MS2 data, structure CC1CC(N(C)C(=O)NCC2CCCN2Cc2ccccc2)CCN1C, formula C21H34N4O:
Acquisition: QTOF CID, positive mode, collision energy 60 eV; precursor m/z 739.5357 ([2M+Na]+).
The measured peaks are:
peak_mz = [165.138,239.117,271.152,381.261]
int = [34,100,16,86]
label = ["C10H17N2+","C15H15N2O+","","C21H34N4NaO+"]
Collision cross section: 269.5
